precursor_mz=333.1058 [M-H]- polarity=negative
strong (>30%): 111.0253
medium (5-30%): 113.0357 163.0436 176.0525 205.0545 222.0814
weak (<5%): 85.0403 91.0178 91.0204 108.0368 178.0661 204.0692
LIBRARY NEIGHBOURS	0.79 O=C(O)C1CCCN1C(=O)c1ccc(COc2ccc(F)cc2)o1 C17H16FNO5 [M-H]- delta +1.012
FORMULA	C17H16F2N2O3
FRAGMENTS	222.0814 C11H11FN2O2-, 205.0545 C11H8FNO2-, 163.0436 C9H6FNO-, 113.0357 C4H5N2O2-, 111.0253 C6H4FO-
SMILES	CC(NC(=O)c1ccc(F)c(COc2ccc(F)cc2)c1)C(N)=O
INSTRUMENT	Bruker timsTOF Pro 2
COLLISION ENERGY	40 eV
CCS	182.0
